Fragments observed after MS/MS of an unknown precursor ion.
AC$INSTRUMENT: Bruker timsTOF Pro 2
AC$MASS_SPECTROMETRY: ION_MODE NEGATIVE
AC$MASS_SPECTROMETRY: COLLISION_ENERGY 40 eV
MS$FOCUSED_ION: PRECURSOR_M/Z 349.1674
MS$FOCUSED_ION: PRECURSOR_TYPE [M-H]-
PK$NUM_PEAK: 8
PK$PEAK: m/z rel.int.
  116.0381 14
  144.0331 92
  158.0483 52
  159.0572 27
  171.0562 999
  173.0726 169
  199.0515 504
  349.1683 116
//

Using [M-H]-, the arithmetic 349.1674 + 1.0073 gives 350.1747 Da for M.
Mass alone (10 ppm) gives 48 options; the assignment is C20H22N4O2, error +1.1 ppm, RDBE 12.
Assign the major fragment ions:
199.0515 C11H7N2O2-, loss of C9H14N2
173.0726 C10H9N2O-, loss of C10H12N2O
171.0562 C10H7N2O-, loss of C10H14N2O
158.0483 C9H6N2O-, loss of C11H15N2O
144.0331 C8H4N2O-, loss of C12H17N2O
This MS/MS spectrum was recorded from CCCC(NC(=O)CCc1nc2ccccc2c(=O)[nH]1)c1ccccn1, which has the formula C20H22N4O2.
